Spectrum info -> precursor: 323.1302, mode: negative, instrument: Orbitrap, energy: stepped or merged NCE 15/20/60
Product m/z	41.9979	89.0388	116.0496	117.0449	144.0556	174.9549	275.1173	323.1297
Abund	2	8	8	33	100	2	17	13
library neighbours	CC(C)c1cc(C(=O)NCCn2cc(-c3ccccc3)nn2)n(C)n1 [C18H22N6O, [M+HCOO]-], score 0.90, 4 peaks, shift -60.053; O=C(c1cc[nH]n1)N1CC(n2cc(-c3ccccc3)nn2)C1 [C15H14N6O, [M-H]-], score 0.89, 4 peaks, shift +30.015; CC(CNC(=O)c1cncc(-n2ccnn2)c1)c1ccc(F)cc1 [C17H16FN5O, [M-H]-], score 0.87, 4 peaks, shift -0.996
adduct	[M-H]-
candidate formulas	C10H21FN6O3S (-1.6 ppm), C8H15F3N10O (-2.4 ppm), C18H17FN4O (-3.6 ppm), C10H19ClF2N8 (-4.5 ppm); 23 CHNOPSFCl formulas within 5 ppm
formula	C18H17FN4O
fragments	144.0556 C8H6N3-, 116.0496 C8H6N-, 89.0388 C7H5-
smiles	Cc1cccc(C(=O)NCCn2cc(-c3ccccc3)nn2)c1F
